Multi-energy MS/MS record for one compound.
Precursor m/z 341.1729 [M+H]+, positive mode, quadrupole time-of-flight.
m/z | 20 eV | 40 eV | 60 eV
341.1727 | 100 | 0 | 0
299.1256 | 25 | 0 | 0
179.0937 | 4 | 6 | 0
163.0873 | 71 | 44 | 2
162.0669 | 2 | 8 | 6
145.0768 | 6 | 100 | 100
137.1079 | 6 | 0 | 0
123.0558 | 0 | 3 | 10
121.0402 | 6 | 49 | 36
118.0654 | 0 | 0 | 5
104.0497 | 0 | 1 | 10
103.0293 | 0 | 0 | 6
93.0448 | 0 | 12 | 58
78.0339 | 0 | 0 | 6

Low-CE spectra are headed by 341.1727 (C17H21N6O2+); high-CE spectra are headed by 145.0768 (C9H9N2+).
Q: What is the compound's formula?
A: C17H20N6O2
Q: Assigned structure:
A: C(Cc1nnc(-c2ccco2)[nH]1)NC(=O)c1cccnc1NC(C)C
Q: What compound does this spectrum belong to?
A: N-{2-[5-(furan-2-yl)-4H-1,2,4-triazol-3-yl]ethyl}-2-[(propan-2-yl)amino]pyridine-3-carboxamide
